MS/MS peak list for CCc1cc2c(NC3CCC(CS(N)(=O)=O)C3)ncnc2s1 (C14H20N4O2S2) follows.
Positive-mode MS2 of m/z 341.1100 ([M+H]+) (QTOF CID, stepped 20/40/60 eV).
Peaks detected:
79.0550 (25, C6H7+), 81.0707 (50, C6H9+), 137.0175 (34, C6H5N2S+), 148.0095 (41, C7H4N2S+), 163.0330 (136, C8H7N2S+), 165.0362 (202), 179.0536 (29), 180.0599 (655, C8H10N3S+), 206.0757 (25, C10H12N3S+), 341.1112 (999, C14H21N4O2S2+)
